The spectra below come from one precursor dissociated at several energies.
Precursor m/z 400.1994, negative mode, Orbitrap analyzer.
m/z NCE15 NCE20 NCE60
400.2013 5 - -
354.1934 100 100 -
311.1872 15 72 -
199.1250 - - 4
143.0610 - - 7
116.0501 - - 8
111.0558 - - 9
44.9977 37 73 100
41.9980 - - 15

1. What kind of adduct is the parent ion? [M+HCOO]-
2. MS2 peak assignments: 354.1934 C19H24N5O2-, 311.1872 C18H23N4O-, 41.9980 CNO-
3. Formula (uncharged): C19H25N5O2
4. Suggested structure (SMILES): CC(C)(C)c1nn(-c2ccccc2)cc1C(=O)NC1CCN(C(N)=O)C1
